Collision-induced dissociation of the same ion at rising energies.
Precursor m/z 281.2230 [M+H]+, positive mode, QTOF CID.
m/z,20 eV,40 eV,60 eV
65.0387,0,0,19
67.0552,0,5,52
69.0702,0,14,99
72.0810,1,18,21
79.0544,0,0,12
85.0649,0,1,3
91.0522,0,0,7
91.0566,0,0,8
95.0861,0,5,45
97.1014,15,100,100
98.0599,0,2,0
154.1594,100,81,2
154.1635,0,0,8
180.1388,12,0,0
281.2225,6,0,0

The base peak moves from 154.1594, C10H20N+, at the lowest energy to 97.1014, C7H13+, at the highest.
Question: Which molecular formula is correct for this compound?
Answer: C16H28N2O2
Question: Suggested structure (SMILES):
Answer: N(C(=O)N(CC1CCCCC1)C1CC1)C1CCOCC1
